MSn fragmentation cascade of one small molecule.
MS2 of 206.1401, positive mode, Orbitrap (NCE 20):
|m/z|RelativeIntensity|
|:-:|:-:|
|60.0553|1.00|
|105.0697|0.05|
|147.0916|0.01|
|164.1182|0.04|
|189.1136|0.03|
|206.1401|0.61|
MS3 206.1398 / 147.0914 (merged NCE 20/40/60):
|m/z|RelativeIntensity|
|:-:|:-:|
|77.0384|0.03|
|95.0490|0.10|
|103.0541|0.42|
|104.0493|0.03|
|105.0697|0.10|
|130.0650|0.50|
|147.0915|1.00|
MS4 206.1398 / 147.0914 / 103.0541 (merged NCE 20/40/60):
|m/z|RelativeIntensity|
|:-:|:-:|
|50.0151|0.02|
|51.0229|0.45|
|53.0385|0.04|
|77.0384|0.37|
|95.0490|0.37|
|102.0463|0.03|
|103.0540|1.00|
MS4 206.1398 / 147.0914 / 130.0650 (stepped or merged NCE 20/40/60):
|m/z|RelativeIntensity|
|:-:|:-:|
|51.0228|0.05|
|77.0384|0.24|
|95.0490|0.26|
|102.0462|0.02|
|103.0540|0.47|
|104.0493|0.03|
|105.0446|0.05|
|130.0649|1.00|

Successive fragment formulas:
C10H16N5+, minus CH5N3 gives C9H11N2+, minus CH4N2 gives C8H7+
C10H16N5+, minus CH5N3 gives C9H11N2+, minus H3N gives C9H8N+
{"adduct": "[M+H]+", "formula": "C10H15N5", "smiles": "NC(N)=NC(N)=NCCc1ccccc1", "name": "Phenformin"}
